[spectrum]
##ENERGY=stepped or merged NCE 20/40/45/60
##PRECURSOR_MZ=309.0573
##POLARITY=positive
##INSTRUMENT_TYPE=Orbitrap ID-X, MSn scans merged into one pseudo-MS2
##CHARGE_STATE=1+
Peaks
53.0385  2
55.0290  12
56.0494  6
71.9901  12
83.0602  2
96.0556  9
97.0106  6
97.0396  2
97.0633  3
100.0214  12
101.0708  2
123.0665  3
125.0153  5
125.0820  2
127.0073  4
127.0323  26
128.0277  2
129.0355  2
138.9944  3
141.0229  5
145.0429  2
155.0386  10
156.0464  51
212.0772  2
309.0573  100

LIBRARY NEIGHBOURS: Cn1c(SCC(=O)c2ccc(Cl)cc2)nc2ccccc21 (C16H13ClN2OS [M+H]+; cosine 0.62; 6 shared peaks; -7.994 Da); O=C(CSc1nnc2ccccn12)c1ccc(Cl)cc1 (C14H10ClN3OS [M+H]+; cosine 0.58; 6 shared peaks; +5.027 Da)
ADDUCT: [M+H]+
CANDIDATE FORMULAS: C13H13ClN4OS (+0.5 ppm), C12H15Cl2FN2O2 (+1.8 ppm), C10H11ClF2N4O3 (+4.1 ppm); 41 CHNOPSFCl formulas within 5 ppm
FORMULA: C13H13ClN4OS
DIAGNOSTIC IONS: 125.0153 = chlorobenzyl
SMILES: S(CC(=O)c1ccc(Cl)cc1)C1=NNC2=NCCCN21
